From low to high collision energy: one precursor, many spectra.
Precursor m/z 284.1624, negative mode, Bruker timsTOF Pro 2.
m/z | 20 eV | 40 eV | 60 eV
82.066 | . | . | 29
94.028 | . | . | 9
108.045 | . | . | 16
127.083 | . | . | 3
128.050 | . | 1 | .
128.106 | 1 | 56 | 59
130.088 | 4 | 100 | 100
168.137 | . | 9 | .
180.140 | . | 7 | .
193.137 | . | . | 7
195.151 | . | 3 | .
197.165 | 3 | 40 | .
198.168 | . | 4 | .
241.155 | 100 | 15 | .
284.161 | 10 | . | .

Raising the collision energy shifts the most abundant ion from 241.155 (C12H21N2O3-) to 130.088 (C6H12NO2-).
ADDUCT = [M-H]-
FORMULA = C13H23N3O4
SMILES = CC(C)CC(NC(=O)C1CCCN(C(N)=O)C1)C(=O)O
NAME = 2-[(1-carbamoylpiperidin-3-yl)formamido]-4-methylpentanoic acid
